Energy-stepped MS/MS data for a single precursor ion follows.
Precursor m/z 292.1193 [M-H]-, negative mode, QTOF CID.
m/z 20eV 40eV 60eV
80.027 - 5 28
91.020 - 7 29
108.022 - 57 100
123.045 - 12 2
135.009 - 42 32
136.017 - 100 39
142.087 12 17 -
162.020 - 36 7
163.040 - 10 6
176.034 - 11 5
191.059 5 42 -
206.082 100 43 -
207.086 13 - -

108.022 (C6H4O2-) becomes the base peak at high energy, while 206.082 (C11H12NO3-) holds that role at low energy.
- Formula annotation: C15H19NO5
- Propose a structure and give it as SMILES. c1c(OC)ccc(C(=O)N(CC(C)C(=O)O)C2CC2)c1O
- Chemical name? 3-[N-cyclopropyl-1-(2-hydroxy-4-methoxyphenyl)formamido]-2-methylpropanoic acid
